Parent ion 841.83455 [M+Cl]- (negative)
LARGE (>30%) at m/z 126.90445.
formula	C18H24I3N3O9
class	Benzenoids > Benzene and substituted derivatives > Benzoic acids and derivatives
groups	amide, alcohol, benzene ring
smiles	OCC(O)CNC(=O)c1c(I)c(C(=O)NCC(O)CO)c(I)c(N(CCO)C(=O)CO)c1I
name	ioversol
instrument	Orbitrap ID-X
collision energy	merged NCE 20/30/60
